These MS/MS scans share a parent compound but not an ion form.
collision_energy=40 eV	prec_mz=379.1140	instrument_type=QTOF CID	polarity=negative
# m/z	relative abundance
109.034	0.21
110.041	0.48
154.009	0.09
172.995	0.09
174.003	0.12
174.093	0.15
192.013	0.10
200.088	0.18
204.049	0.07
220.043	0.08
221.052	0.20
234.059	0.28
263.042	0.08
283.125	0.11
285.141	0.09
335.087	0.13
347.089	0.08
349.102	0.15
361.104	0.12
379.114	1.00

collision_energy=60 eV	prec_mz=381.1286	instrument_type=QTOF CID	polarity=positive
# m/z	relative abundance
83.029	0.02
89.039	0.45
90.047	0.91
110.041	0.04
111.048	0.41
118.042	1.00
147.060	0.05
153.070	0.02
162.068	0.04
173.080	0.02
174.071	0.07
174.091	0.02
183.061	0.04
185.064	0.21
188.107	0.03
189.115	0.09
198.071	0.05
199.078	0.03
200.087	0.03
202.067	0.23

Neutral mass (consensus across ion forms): 380.1213 from 379.1140 as [M-H]-, 380.1213 from 381.1286 as [M+H]+
Formula	C18H21FN2O4S
Fragments	from the [M+H]+ precursor, 189.115 C12H15NO+, 118.042 C8H6O+, 110.041 C6H5FN+, 90.047 C7H6+, 89.039 C7H5+
Smiles	CCN(CCO)C(=O)c1cc(S(=O)(=O)Nc2ccc(F)cc2)ccc1C
